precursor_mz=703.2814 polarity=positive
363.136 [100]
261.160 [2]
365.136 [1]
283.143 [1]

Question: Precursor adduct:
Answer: [2M+Na]+
Question: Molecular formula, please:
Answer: C16H24N2O4S
Question: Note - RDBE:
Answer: 6
Question: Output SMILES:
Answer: Cc1ccc(C(=O)NC2CCCCC2S(C)(=O)=O)c(OCC)n1
Question: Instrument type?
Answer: Bruker timsTOF Pro 2
Question: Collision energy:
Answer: 40 eV
Question: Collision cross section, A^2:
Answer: 264.5
